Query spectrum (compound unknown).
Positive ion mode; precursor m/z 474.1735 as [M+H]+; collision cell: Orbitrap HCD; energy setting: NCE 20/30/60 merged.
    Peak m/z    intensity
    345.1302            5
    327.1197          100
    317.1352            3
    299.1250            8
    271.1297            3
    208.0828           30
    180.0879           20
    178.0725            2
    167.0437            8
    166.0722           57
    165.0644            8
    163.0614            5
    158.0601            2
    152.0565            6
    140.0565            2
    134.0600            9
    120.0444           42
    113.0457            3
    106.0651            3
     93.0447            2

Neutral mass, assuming [M+H]+: 474.1735 - 1.0073 = 473.1662 Da.
Within 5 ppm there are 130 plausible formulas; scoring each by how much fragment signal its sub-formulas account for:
C26H21F2N5O2 -0.2 ppm, 100%
C20H23N7O7 +0.7 ppm, 100%
C21H27N7O2S2 -1.1 ppm, 100%
Fragment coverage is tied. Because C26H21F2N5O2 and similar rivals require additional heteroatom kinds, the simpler C20H23N7O7 is chosen (+0.7 ppm; RDBE 13).
Top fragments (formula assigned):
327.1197 C15H15N6O3+, loss of C5H9NO4
299.1250 C14H15N6O2+, loss of C6H9NO5
208.0828 C8H10N5O2+, loss of C12H14N2O5
180.0879 C7H10N5O+, loss of C13H14N2O6
166.0722 C6H8N5O+, loss of C14H16N2O6
134.0600 C8H8NO+, loss of C12H16N6O6
120.0444 C7H6NO+, loss of C13H18N6O6
Bond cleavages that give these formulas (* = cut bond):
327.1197 *C(=O)c1ccc(NCC2CNc3[nH]c(N)nc(=O)c3N2C=O)cc1
299.1250 *c1ccc(NCC2CNc3[nH]c(N)nc(=O)c3N2C=O)cc1
208.0828 *CC1CNc2[nH]c(N)nc(=O)c2N1C=O
180.0879 *CC1CNc2[nH]c(N)nc(=O)c2N1*
Taken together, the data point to Calcium levofolinate (C20H23N7O7; Nc1nc(=O)c2c([nH]1)NCC(CNc1ccc(C(=O)NC(CCC(=O)O)C(=O)O)cc1)N2C=O).
State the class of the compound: Pterins and derivatives
Isolated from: Homo sapiens
